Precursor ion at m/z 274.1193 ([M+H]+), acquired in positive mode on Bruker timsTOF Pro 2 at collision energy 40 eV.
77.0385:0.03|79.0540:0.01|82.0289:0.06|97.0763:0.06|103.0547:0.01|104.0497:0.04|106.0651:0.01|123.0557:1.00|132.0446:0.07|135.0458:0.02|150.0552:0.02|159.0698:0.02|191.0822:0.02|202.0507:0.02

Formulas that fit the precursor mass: C7H21ClN5O2P (-0.4 ppm), C14H15N3O3 (+2.5 ppm), C11H22ClF2NS (-3.4 ppm), C9H16ClN7O (+5.6 ppm); 25 CHNOPSFCl formulas within 10 ppm. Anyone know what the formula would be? C14H15N3O3. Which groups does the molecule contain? carboxylic acid; amide; benzene ring; pyrazole. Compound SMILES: Cc1ccc(NC(=O)c2cn(C)nc2C)cc1C(=O)O.
